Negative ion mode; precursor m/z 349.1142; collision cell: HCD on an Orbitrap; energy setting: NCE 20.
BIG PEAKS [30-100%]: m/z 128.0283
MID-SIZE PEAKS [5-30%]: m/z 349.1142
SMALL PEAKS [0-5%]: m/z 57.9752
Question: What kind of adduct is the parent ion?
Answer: [M-H]-
Question: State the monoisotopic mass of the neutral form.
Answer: 350.1213
Question: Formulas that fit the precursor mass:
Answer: C17H25Cl2FO2 (-0.2 ppm), C16H19FN4O2S (+0.6 ppm), C12H22ClF3N2O4 (-1.6 ppm), C15H21ClF2N2O3 (+1.7 ppm), C15H24ClFN2O2S (-4.7 ppm); 44 CHNOPSFCl formulas within 5 ppm
Question: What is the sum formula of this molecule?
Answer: C16H19FN4O2S
Question: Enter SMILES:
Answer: CCc1nnc(NC(=O)NC2(c3ccc(F)cc3)CCOCC2)s1
